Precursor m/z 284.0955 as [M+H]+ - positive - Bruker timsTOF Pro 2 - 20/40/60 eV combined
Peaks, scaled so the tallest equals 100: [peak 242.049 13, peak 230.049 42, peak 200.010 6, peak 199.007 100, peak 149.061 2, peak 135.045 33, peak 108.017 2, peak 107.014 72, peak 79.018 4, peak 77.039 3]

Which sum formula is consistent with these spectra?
C13H17NO4S
Write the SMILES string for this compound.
C1CCC1N(C)S(=O)(=O)c1cccc2c1OCCO2
